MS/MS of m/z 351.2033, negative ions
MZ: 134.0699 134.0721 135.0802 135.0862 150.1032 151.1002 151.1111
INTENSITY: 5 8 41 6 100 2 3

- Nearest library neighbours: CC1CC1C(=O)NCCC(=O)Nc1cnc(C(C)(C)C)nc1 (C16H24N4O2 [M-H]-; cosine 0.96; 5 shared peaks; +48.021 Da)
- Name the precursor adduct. [M+HCOO]-
- Molecular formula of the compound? C16H26N4O2
- Elemental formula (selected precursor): C17H27N4O4-
- Annotated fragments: 150.1032 C8H12N3-, 134.0721 C7H8N3-
- Proposed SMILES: CC(NC(=O)Nc1cnc(C(C)(C)C)nc1)C1CCOCC1
- Instrument: Bruker timsTOF Pro 2
- CE: 60 eV
- Collision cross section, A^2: 195.6
